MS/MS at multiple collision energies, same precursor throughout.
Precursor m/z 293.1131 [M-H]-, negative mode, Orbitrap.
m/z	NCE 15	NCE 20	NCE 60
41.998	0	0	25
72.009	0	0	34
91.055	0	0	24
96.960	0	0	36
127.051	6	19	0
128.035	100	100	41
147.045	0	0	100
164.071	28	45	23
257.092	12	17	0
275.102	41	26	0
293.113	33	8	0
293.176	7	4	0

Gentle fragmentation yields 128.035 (C5H6NO3-) as the main ion, while stronger fragmentation makes 147.045 (C9H7O2-) the main ion.
fragments: 275.102 C14H15N2O4-; 257.092 C14H13N2O3-; 164.071 C9H10NO2-; 147.045 C9H7O2-; 128.035 C5H6NO3-; 127.051 C5H7N2O2-; 91.055 C7H7-; 72.009 C2H2NO2-
formula: C14H18N2O5
np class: Amino acids and Peptides; Small peptides; Dipeptides
smiles: NC(CCC(=O)NC(Cc1ccccc1)C(=O)O)C(=O)O
name: H-gamma-glu-phe-oh
reported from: Allium sativum, Allium cepa
